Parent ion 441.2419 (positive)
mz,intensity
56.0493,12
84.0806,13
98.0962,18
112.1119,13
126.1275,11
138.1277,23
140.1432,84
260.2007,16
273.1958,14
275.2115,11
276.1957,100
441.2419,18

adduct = [M+H]+
neutral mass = 440.2345
candidate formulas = C22H36N2O5S (+0.3 ppm), C25H41ClS2 (+1.8 ppm), C14H31F2N10O2P (+2.1 ppm), C26H28N6O (+4.9 ppm); 55 CHNOPSFCl formulas within 5 ppm
formula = C22H36N2O5S
fragments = 276.1957 C17H26NO2+; 140.1432 C9H18N+; 138.1277 C9H16N+
diagnostic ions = 84.0806 = tetrahydropyridinium (piperidine type)
class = Carboxylic acids and derivatives / Amino acids, peptides, and analogues
groups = carboxylic acid, secondary amine, sulfonamide, benzene ring, piperidine
smiles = O=C(O)C(Cc1ccc(OCCCCC2CCNCC2)cc1)NS(=O)(=O)CCCC
name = tirofiban
instrument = Orbitrap ID-X
collision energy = NCE 45
